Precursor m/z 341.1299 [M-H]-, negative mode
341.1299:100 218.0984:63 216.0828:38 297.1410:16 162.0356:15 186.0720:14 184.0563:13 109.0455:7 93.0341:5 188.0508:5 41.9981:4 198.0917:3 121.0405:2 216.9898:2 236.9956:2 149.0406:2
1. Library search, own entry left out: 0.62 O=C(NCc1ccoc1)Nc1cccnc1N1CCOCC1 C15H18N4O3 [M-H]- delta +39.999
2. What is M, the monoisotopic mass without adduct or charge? 342.1380
3. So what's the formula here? C19H19FN2O3
4. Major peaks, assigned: 297.1410 C18H18FN2O-, 218.0984 C13H13FNO-, 198.0917 C13H12NO-, 186.0720 C12H9FN-, 162.0356 C9H5FNO-, 109.0455 C7H6F-, 93.0341 C6H5O-, 41.9981 CNO-
5. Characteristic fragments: 41.9981 = cyanate
6. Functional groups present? carboxylic acid; amide; benzene ring; pyridine; piperidine; aryl fluoride
7. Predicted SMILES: O=C(O)c1cccc(C(=O)N2CCCCC2Cc2ccc(F)cc2)n1
8. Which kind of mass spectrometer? Orbitrap ID-X
9. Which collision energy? NCE 20/30/60 merged
